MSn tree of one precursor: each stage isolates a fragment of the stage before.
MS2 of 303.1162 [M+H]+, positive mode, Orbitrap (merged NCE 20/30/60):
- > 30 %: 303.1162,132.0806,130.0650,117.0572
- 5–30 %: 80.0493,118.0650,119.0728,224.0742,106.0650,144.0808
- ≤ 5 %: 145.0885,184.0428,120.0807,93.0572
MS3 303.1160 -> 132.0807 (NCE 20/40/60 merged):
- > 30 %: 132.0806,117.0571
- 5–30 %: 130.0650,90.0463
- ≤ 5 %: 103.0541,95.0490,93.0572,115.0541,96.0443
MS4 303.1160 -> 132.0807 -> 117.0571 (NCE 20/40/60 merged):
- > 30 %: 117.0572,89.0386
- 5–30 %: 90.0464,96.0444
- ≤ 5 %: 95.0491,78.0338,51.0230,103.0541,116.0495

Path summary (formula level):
C16H19N2O2S+ -(C7H9NO2S)-> C9H10N+ -(CH3)-> C8H7N+
Q: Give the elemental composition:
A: C16H18N2O2S
Q: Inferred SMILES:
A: CS(=O)(=O)c1ccccc1N1CCCC1c1cccnc1
